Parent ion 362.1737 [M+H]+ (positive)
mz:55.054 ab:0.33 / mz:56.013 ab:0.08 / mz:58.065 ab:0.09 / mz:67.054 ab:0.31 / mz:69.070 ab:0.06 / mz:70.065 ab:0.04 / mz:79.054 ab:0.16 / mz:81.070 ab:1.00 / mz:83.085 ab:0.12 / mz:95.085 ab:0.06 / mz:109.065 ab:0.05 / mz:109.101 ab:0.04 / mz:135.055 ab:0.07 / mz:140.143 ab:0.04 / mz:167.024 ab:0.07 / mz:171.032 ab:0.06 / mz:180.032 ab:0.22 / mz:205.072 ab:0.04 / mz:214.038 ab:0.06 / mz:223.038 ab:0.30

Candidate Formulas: C18H32ClNS2 (-0.1 ppm), C10H28ClN7O3S (+0.4 ppm), C12H25F2N3O7 (+1.0 ppm), C18H24ClN5O (-1.4 ppm), C11H20F5N7O (+4.1 ppm); 32 CHNOPSFCl formulas within 5 ppm
Formula: C18H24ClN5O
Fragments: 223.038 C9H8ClN4O+; 180.032 C8H7ClN3+; 83.085 C6H11+; 81.070 C6H9+; 79.054 C6H7+; 67.054 C5H7+; 58.065 C3H8N+; 55.054 C4H7+
Rdbe: 9
Smiles: O=C(NCCc1cnc2c(Cl)cnn2c1)N1CC(C2CCCCC2)C1
Instrument: Orbitrap ID-X
Collision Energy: NCE 60
